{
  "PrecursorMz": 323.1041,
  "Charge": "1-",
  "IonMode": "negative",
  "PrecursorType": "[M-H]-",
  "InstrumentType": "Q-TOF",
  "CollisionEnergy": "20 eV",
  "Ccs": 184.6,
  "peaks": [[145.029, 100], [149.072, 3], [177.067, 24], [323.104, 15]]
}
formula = C18H16N2O4
fragments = 177.067 C9H9N2O2-, 145.029 C9H5O2-
smiles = CCOc1cc(CNC(=O)c2cc(=O)c3ccccc3o2)ccn1
name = N-[(2-ethoxypyridin-4-yl)methyl]-4-oxo-4H-chromene-2-carboxamide
